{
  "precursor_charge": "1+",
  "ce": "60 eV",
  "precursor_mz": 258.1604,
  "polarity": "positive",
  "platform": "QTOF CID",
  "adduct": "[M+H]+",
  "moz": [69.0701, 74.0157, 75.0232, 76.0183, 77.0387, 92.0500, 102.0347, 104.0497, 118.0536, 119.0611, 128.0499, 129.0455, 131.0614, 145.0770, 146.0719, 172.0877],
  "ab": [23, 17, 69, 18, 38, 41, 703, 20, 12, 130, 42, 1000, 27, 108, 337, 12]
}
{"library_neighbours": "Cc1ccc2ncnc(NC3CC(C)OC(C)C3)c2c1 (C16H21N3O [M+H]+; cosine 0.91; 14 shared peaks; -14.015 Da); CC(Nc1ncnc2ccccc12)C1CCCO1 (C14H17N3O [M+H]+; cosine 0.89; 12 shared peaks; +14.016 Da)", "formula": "C15H19N3O", "smiles": "c1ccc2c(NC3CC(C)OC(C)C3)ncnc2c1"}
